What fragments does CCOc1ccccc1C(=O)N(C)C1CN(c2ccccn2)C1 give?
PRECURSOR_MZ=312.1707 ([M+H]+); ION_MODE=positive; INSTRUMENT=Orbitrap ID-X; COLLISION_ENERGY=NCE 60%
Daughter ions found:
[133.0757, 999]
[121.0645, 299]
[121.0281, 166]
[151.0864, 154]
[96.0440, 149]
[134.0598, 118]
[131.0489, 114]
[107.0600, 101]
[132.0679, 81]
[93.0695, 65]
[149.0595, 62]
[106.0648, 57]
